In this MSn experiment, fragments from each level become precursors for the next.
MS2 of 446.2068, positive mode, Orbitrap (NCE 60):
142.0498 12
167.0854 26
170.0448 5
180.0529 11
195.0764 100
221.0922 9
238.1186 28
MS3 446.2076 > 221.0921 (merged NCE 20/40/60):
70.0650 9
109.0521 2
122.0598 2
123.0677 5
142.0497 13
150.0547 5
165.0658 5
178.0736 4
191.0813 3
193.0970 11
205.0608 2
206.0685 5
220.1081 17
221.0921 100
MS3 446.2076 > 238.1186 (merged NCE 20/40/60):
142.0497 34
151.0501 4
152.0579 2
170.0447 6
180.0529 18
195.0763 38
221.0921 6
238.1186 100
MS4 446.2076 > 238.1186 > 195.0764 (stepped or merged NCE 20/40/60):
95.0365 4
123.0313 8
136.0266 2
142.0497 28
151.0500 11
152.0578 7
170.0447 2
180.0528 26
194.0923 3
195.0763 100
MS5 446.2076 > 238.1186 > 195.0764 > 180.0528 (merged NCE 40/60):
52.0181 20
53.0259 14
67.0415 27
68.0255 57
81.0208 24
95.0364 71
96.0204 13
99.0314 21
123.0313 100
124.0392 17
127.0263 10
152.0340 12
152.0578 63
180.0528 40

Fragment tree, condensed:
C26H28N3O4+ -(C15H15NO)-> C11H13N2O3+
C26H28N3O4+ -(C15H12O)-> C11H16N3O3+ -(C2H5N)-> C9H11N2O3+ -(CH3)-> C8H8N2O3+
ADDUCT: [M+H]+
FORMULA: C26H27N3O4
SMILES: COc1cn2c(cc1=O)C(=O)N(CCNC(=O)CC(c1ccccc1)c1ccccc1)CC2
